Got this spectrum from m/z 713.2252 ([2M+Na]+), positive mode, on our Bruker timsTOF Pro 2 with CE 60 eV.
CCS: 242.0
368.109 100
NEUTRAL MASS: 345.1188
FORMULA: C16H18F3NO4
PRECURSOR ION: C32H36F6N2NaO8+
